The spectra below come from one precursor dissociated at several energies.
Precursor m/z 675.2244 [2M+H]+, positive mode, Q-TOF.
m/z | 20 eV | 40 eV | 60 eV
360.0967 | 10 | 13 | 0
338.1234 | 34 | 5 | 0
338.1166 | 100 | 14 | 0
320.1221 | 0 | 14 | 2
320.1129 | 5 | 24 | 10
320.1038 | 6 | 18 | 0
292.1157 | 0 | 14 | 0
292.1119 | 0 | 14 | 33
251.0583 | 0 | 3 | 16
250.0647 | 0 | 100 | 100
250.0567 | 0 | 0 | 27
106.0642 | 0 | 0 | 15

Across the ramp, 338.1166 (C15H20N3O4S+) is the base peak at the low end and 250.0647 (C11H12N3O2S+) at the high end.
FORMULA	C15H19N3O4S
SMILES	CCC(Cc1ccc(NS(=O)(=O)c2cn[nH]c2C)cc1)C(=O)O
